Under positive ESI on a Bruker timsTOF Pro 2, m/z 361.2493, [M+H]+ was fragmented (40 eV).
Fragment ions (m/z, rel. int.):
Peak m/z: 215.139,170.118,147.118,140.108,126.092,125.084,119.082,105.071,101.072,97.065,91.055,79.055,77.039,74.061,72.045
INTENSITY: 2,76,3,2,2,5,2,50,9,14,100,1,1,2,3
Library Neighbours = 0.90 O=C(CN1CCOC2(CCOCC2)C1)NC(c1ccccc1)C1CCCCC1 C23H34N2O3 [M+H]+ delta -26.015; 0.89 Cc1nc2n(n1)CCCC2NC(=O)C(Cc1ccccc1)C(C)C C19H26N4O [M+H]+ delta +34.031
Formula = C21H32N2O3
Fragments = 170.118 C9H16NO2+; 125.084 C7H11NO+; 105.071 C8H9+; 101.072 C4H9N2O+; 97.065 C6H9O+; 91.055 C7H7+
Diagnostic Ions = 91.055 = benzyl/tropylium
Smiles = CC(C)CC(NC(=O)CN1CCOC2(CCOCC2)C1)c1ccccc1
